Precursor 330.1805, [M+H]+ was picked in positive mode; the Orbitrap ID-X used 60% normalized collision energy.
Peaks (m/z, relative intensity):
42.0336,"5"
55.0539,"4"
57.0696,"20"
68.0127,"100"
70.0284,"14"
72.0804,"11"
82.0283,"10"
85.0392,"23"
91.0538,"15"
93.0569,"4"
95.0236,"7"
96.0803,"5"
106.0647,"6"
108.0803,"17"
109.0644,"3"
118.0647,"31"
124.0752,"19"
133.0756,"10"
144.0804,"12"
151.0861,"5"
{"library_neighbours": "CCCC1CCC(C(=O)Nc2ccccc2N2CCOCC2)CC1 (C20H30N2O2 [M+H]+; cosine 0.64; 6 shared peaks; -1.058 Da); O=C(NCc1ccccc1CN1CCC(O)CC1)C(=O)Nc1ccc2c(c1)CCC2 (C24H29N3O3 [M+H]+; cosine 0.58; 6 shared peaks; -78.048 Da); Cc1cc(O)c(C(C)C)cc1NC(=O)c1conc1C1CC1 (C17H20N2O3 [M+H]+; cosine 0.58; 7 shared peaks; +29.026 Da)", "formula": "C18H23N3O3", "rdbe": "9", "smiles": "CCCCNc1cc(=O)n(-c2ccccc2C)nc1C(=O)OCC"}
